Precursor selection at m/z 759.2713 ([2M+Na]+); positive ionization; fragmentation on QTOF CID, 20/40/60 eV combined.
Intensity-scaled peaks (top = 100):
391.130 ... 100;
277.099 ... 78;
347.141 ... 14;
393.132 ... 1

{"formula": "C17H24N2O5S"}
